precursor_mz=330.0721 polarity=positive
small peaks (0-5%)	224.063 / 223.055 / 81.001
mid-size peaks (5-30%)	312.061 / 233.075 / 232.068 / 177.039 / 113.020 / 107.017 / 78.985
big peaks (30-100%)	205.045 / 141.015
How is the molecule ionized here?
[M+H]+
MolecularFormula:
C13H13F2N3O3S
Annotate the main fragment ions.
312.061 C13H12F2N3O2S+, 232.068 C12H8F2N3+, 224.063 C10H8F2N3O+, 141.015 C7H3F2O+, 113.020 C6H3F2+, 107.017 C3H7O2S+, 81.001 CH5O2S+, 78.985 CH3O2S+
Key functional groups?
amide, sulfone, benzene ring, pyrazole, aryl fluoride
Canonical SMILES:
CS(=O)(=O)CCn1ccc(NC(=O)c2ccc(F)c(F)c2)n1
Name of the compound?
3,4-difluoro-N-[1-(2-methanesulfonylethyl)-1H-pyrazol-3-yl]benzamide
Instrument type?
Bruker timsTOF Pro 2
Energy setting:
40 eV
CCS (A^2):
172.2
